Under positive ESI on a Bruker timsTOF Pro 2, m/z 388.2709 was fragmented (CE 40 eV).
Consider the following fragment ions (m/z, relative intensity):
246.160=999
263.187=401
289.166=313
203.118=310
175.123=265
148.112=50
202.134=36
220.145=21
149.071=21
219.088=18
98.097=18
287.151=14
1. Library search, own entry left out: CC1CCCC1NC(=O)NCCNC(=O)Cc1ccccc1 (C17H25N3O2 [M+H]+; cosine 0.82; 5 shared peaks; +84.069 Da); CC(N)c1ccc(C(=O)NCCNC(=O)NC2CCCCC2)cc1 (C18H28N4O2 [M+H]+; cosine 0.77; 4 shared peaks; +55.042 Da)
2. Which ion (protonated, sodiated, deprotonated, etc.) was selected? [M+H]+
3. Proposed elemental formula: C21H33N5O2
4. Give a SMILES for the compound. CC1CCCN(c2cc(C(=O)NCCNC(=O)NC3CCCCC3)ccn2)C1
